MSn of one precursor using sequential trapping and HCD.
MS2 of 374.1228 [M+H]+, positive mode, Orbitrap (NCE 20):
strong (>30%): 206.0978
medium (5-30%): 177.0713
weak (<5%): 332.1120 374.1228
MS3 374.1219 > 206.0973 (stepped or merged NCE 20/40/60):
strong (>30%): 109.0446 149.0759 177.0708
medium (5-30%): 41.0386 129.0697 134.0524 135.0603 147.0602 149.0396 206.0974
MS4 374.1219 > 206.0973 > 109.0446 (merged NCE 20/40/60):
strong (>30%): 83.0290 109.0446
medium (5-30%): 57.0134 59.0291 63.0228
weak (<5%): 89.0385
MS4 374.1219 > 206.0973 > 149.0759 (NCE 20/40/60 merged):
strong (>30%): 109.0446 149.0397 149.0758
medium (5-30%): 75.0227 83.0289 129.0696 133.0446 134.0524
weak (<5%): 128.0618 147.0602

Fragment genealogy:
C20H21FNO3S+ -(C8H8O2S)-> C12H13FNO+ -(C5H7NO)-> C7H6F+
C20H21FNO3S+ -(C8H8O2S)-> C12H13FNO+ -(C2H3NO)-> C10H10F+
Question: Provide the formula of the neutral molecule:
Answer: C20H20FNO3S
Question: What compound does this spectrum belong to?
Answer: Prasugrel
Question: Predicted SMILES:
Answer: CC(=O)Oc1cc2c(s1)CCN(C(C(=O)C1CC1)c1ccccc1F)C2
